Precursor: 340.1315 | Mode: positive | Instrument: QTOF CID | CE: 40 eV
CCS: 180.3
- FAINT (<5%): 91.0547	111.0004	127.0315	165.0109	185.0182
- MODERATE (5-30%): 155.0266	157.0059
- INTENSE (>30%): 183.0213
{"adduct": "[M+H]+", "neutral_mass": "339.1237", "formula": "C17H22ClNO4", "precursor_ion": "C17H23ClNO4+", "diagnostic_ions": "91.0547 = benzyl/tropylium", "smiles": "C1(C(=O)O)CC(C)N(Cc2cc(Cl)c3c(c2)OCCO3)C(C)C1"}
